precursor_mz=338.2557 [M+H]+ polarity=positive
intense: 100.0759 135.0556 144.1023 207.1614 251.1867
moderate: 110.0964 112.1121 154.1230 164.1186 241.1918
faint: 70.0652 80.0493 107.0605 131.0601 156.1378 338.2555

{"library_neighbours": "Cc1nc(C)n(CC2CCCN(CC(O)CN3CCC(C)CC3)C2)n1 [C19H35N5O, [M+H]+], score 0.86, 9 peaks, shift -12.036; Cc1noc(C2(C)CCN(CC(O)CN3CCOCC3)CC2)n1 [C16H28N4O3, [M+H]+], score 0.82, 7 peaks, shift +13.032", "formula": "C17H31N5O2", "neutral_losses": "C4H9NO (morpholine) to 251.1867", "smiles": "Cc1nc(C)n(CC2CCCN(CC(O)CN3CCOCC3)C2)n1", "name": "1-{3-[(3,5-dimethyl-1H-1,2,4-triazol-1-yl)methyl]piperidin-1-yl}-3-(morpholin-4-yl)propan-2-ol", "instrument": "Bruker timsTOF Pro 2", "collision_energy": "40 eV", "ccs": "182.6"}
